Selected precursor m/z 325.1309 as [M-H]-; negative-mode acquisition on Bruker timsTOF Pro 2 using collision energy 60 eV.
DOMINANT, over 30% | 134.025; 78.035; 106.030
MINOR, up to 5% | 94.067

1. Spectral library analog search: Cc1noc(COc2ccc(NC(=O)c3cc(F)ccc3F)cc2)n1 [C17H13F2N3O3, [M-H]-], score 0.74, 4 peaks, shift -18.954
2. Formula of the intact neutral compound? C17H18N4O3
3. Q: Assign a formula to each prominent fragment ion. 134.025 C7H4NO2-, 106.030 C6H4NO-, 78.035 C5H4N-
4. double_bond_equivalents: 11
5. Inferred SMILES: Cc1nnc(COc2ccc(NC(=O)C3(C#N)CCCC3)cc2)o1
